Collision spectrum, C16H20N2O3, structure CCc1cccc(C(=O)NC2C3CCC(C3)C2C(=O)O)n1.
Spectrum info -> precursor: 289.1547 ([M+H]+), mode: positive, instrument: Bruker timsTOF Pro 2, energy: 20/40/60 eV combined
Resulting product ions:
**++ (5-30%)** 77.039	79.054	106.066	133.077
**+++ (above 30% of base peak)** 93.034	121.066	271.145	289.155
